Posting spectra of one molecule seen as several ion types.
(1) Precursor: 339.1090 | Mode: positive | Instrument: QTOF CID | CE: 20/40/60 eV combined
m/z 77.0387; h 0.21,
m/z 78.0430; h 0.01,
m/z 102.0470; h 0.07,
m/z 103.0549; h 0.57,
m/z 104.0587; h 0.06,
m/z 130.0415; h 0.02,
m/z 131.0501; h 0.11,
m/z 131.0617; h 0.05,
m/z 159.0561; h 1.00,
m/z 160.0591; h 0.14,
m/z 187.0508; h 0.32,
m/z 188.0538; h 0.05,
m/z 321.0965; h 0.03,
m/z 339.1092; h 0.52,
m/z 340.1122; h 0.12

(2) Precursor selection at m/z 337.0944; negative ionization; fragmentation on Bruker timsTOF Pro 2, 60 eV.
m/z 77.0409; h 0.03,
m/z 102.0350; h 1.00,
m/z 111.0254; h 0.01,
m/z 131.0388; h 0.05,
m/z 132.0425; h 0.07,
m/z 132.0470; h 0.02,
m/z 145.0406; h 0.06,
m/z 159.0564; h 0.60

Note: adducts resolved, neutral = 338.1017 from 339.1090 as [M+H]+; 338.1017 from 337.0944 as [M-H]-.
Formula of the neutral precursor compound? C17H14N4O4
Fragmentation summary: from the [M-H]- precursor, 159.0564 C9H7N2O-; 145.0406 C8H5N2O-; 102.0350 C7H4N-
Connectivity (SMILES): Cc1c(NC(=O)Cc2n[nH]c(=O)c3ccccc23)cccc1[N+](=O)[O-]
